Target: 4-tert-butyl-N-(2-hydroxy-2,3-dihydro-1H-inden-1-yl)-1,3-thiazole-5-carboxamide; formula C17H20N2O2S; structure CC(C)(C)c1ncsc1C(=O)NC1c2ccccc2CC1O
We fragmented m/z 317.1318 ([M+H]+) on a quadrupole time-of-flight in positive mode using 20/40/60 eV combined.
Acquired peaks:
86.0068 5
112.0222 3
126.0379 12
127.0457 16
129.0125 2
133.0662 2
142.0694 30
185.0750 32
317.1337 100
